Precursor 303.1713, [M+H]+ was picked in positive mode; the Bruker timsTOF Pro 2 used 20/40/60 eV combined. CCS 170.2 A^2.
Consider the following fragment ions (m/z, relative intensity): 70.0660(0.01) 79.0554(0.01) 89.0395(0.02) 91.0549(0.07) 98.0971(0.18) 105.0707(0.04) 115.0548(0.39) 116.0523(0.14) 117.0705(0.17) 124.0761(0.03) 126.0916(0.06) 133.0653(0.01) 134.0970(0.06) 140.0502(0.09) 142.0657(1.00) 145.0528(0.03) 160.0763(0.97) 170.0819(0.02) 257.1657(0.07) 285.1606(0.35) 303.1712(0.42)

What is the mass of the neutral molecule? 302.1630
Formula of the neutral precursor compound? C17H22N2O3
Structural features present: carboxylic acid; urea; benzene ring; piperidine
Deduced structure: CC1(C(=O)O)CCCN(C(=O)N2CCc3ccccc3C2)C1
